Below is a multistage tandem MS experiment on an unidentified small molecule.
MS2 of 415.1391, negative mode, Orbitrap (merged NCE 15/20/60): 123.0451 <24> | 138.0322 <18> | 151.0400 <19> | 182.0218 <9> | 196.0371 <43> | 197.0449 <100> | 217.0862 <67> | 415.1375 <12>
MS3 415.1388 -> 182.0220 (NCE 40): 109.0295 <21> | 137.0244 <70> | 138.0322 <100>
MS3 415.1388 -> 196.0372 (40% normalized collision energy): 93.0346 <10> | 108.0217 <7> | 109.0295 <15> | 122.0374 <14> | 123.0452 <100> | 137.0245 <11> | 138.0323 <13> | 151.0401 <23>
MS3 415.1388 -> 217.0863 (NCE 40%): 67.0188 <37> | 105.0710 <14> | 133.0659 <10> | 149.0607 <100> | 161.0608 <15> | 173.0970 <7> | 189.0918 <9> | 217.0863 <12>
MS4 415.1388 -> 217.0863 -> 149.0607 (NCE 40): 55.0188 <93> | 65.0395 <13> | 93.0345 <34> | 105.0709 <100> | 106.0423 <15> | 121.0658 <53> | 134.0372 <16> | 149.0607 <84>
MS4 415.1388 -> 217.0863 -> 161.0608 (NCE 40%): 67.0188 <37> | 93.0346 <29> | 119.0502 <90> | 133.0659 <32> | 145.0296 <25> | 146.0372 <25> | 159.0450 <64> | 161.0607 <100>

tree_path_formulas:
C22H23O8- -(C14H17O3)-> C8H6O5-
C22H23O8- -(C13H15O3)-> C9H8O5-
C22H23O8- -(C9H10O5)-> C13H13O3- -(C4H4O)-> C9H9O2-
C22H23O8- -(C9H10O5)-> C13H13O3- -(C3H4O)-> C10H9O2-
- Which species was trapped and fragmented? [M-H]-
- Give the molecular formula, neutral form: C22H24O8
- Structure, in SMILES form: c1(C(=O)OC2CC3=C(COC(C=CC)=C3)C(=O)C2(C)O)c(O)cc(OC)c(O)c1C
